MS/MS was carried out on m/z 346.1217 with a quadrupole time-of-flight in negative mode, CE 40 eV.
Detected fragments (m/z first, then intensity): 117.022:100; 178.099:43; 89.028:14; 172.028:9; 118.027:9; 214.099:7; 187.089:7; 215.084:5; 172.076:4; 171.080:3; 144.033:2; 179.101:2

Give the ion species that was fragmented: [M-H]-. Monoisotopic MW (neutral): 347.1281. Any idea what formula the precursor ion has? C17H17FN3O4-. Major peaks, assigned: 178.099 C9H12N3O-, 172.076 C11H10NO-, 117.022 C7H3NO-. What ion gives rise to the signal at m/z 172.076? C11H10NO-. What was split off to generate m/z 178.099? C8H5FO3. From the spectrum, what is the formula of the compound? C17H18FN3O4. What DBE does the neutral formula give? 10. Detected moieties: carboxylic acid; amide; benzene ring; aryl fluoride. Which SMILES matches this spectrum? CC(C)C(NC(=O)c1ccc(C(=O)O)cc1F)c1nc(C2CC2)no1.
